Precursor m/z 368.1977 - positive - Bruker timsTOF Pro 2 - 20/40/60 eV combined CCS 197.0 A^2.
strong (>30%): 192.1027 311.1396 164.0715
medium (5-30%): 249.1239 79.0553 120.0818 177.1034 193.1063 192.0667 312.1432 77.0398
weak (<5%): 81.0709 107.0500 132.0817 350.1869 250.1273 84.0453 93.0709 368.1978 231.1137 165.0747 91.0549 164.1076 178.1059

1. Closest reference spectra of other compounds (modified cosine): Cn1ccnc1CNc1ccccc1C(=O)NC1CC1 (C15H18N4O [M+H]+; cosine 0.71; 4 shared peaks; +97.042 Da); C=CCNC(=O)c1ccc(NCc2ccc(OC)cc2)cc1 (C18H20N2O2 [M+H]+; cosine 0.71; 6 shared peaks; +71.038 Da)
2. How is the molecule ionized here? [M+H]+
3. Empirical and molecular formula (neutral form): C21H25N3O3
4. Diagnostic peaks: 77.0398 = phenyl
5. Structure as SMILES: O=C(NCC(=O)N1CCc2ccccc21)C1CC=CCC1C(=O)NC1CC1
